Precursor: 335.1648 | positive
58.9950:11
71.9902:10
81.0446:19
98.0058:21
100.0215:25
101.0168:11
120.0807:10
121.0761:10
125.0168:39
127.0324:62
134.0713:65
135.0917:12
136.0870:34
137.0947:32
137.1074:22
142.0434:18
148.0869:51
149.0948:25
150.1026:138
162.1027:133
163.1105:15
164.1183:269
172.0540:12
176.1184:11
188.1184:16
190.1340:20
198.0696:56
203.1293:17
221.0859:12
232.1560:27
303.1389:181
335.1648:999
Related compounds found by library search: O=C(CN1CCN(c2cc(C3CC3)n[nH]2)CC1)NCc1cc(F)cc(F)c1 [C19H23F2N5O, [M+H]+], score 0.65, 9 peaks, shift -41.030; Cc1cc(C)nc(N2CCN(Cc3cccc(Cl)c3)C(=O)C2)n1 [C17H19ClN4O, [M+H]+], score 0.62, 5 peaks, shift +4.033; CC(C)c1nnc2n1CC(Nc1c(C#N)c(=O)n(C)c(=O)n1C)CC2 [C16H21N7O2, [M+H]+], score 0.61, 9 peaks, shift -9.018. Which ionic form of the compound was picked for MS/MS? [M+H]+. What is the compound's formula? C15H22N6OS. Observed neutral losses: CH4O (methanol) to 303.1389. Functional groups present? methoxy, piperazine, pyrimidine. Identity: 5-ethyl-4-{4-[3-(methoxymethyl)-1,2,4-thiadiazol-5-yl]piperazin-1-yl}-6-methylpyrimidine. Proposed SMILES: CCc1c(C)ncnc1N1CCN(c2nc(COC)ns2)CC1. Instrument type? Orbitrap ID-X. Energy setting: stepped or merged NCE 20/45/60.
